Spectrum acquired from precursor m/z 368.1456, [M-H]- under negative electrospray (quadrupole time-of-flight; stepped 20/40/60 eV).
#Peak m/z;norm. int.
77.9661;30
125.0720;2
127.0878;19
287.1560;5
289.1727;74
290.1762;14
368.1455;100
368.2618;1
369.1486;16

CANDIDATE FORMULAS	C17H24FN3O3S (+1.7 ppm), C12H19F4N7O2 (-2.1 ppm), C18H17F2N7 (+4.1 ppm), C15H21F2N7S (-5.0 ppm), C18H25FNO4P (+6.4 ppm); 75 CHNOPSFCl formulas within 10 ppm
FORMULA	C17H24FN3O3S
FRAGMENTS	289.1727 C17H22FN2O-, 287.1560 C17H20FN2O-, 127.0878 C6H11N2O-, 77.9661 NO2S-
SMILES	c1cc(F)ccc1C1CCC(NC(=O)C2CCN(S(N)(=O)=O)CC2)C1
